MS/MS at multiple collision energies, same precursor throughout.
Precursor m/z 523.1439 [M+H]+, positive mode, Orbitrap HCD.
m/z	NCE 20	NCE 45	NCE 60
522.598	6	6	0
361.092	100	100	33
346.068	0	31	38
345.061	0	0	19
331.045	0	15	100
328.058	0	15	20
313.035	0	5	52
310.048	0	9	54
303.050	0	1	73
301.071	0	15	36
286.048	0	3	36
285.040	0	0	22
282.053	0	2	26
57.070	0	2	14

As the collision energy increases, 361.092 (C18H17O8+) gives way to 331.045 (C16H11O8+) as the dominant ion.
What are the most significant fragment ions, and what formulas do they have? 361.092 C18H17O8+, 346.068 C17H14O8+, 345.061 C17H13O8+, 331.045 C16H11O8+, 328.058 C17H12O7+, 313.035 C16H9O7+, 310.048 C17H10O6+, 303.050 C15H11O7+
Formula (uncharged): C24H26O13
Suggested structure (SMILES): COc1cc(OC)c(-c2coc3cc(OC4OC(CO)C(O)C(O)C4O)c(OC)c(O)c3c2=O)cc1O
